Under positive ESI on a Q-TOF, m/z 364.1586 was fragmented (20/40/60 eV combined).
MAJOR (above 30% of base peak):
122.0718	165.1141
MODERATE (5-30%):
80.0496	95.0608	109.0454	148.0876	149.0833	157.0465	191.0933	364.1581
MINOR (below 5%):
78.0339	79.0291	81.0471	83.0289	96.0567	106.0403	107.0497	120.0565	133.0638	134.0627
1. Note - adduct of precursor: [M+H]+
2. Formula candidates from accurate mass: C17H19F2N5O2 (+1.8 ppm), C18H28Cl2FNO (-5.2 ppm), C13H28Cl2FN3O3 (+5.9 ppm), C11H24ClF2N5O4 (+7.8 ppm); 71 CHNOPSFCl formulas within 10 ppm
3. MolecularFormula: C17H19F2N5O2
4. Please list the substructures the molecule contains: urea, benzene ring, piperazine, pyrimidine
5. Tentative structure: O=C(NCc1ccccc1OC(F)F)N1CCN(c2ncccn2)CC1
